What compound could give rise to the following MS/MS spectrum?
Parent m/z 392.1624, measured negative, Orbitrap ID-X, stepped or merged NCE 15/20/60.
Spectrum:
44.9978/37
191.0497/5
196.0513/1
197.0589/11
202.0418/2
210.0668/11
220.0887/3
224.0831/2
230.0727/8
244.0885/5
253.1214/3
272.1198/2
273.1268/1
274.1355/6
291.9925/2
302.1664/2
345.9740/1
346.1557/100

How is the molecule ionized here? [M+HCOO]-
Top-ranked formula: C18H22FN3O3
SMILES: CCn1cc(C(=O)O)c(=O)c2c(N)c(F)c(NC3CCCCC3)cc21
